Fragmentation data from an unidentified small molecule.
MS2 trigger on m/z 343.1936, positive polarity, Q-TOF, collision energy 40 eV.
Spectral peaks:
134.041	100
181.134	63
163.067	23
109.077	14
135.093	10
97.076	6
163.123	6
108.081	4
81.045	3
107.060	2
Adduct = [M+H]+
Formula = C19H23FN4O
Smiles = CCn1cc(C2OCCCC2CNCc2ccc(C#N)c(F)c2)cn1
